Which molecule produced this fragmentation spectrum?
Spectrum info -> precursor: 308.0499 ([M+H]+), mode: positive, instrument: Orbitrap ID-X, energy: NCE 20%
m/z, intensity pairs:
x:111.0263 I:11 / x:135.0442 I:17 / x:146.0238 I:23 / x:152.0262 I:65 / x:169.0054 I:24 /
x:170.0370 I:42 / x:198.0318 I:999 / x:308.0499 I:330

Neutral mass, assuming [M+H]+: 308.0499 - 1.0073 = 307.0426 Da.
Accurate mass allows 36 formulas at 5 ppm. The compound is C15H14ClNO2S (-2.5 ppm, 9 rings plus double bonds).
Main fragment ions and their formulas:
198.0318 C9H9ClNO2+, loss of C6H6S
170.0370 C8H9ClNO+, loss of C7H6OS
152.0262 C8H7ClN+, loss of C7H8O2S
Output: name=clopidogrel carboxylic acid; formula=C15H14ClNO2S; smiles=C1CN(C(C(=O)O)c2ccccc2Cl)Cc2ccsc21
